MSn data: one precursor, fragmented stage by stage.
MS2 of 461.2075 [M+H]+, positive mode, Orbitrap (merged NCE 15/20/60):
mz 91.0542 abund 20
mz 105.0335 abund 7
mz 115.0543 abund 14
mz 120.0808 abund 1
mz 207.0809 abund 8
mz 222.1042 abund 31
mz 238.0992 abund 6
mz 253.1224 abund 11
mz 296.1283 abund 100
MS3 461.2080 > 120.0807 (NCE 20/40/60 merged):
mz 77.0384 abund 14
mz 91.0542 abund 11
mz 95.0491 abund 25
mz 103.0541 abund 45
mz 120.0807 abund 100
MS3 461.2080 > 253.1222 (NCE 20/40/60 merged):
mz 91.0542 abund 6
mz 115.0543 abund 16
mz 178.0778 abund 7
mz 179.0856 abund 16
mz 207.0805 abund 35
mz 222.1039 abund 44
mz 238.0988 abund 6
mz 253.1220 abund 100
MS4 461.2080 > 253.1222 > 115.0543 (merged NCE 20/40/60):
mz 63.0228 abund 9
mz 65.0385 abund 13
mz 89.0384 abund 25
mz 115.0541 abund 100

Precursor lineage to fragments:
C27H29N2O5+ -(C19H19NO5)-> C8H10N+
C27H29N2O5+ -(C10H12N2O3)-> C17H17O2+ -(C8H10O2)-> C9H7+
- Deduce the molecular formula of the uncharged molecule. C27H28N2O5
- State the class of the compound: Carboxylic acids and derivatives
- Output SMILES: COc1cc2c(cc1OC)C(c1ccccc1)N(C(=O)NC(Cc1ccccc1)C(=O)O)CC2
